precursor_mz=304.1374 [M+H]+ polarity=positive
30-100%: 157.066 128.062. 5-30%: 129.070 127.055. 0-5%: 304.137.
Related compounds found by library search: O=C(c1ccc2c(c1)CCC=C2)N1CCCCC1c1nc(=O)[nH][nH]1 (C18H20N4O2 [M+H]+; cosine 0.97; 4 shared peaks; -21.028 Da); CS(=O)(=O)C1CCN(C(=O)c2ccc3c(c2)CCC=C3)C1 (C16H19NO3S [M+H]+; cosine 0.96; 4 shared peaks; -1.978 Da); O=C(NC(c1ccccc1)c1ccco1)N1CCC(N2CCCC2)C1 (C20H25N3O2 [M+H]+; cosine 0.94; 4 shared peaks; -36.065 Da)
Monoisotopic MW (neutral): 303.1293
Candidate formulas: C17H21NO2S (+2.7 ppm), C7H19F2N7O2S (+4.0 ppm), C9H17F4N5O2 (-5.7 ppm), C10H21F3N3O2P (-7.3 ppm), C14H25NO2S2 (-8.4 ppm); 32 CHNOPSFCl formulas within 10 ppm
Molecular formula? C17H21NO2S
PRECURSOR_FORMULA: C17H22NO2S+
Proposed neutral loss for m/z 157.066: C6H13NOS
Molecule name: 4-(7,8-dihydronaphthalene-2-carbonyl)-2,6-dimethyl-1lambda4-thiomorpholin-1-one
Structural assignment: CC1CN(C(=O)c2ccc3c(c2)CCC=C3)CC(C)S1=O
Which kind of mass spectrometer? Bruker timsTOF Pro 2
Which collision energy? 20/40/60 eV combined
Collision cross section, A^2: 173.4
